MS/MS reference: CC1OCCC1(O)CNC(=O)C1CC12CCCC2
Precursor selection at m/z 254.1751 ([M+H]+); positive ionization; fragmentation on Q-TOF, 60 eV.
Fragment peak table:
**5 to 30%** 97.065	103.054	81.070	81.034	65.039	80.050	91.055	81.058
**over 30%** 77.038	79.054	95.087	67.054
Collision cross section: 159.8
